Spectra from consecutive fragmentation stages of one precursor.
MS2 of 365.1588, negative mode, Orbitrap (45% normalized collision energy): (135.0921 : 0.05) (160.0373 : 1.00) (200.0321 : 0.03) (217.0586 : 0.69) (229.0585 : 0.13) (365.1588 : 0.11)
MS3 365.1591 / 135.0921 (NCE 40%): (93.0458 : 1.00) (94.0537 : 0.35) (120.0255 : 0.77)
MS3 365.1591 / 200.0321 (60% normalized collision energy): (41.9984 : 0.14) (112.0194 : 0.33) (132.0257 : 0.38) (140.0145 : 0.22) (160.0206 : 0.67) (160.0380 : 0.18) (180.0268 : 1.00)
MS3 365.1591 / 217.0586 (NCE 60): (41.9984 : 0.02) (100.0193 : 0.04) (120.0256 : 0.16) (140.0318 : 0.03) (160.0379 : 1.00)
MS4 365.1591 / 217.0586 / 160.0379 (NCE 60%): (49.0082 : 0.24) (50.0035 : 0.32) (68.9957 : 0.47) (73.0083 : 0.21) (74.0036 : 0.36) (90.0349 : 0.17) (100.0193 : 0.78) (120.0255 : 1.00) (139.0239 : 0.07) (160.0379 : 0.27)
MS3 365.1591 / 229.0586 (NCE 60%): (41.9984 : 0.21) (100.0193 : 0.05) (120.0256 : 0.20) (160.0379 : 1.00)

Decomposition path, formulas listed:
C18H20F3N4O-, minus C10H9F3N2O gives C8H11N2-
Question: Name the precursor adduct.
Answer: [M-H]-
Question: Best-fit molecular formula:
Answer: C18H21F3N4O
Question: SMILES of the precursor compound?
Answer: c1cnn(C)c1C1CCCN(CC(=O)Nc2cccc(C(F)(F)F)c2)C1
